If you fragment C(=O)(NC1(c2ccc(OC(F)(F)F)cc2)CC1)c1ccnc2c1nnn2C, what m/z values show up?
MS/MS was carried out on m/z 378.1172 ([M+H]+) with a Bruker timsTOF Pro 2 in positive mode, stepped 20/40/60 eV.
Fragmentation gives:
**30-100%** 161.0469 378.1177 [C17H15F3N5O2+] 115.0547 [C9H7+] 201.0532 [C10H8F3O+] 160.0625 178.0732
**5-30%** 78.0342 135.0611 133.0463 109.0454 360.1080 [C17H13F3N5O+] 179.0631
**0-5%** 191.0938 105.0450 89.0388 199.0371 [C10H6F3O+] 175.0373 [C8H6F3O+] 219.0638
Collision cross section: 189.5
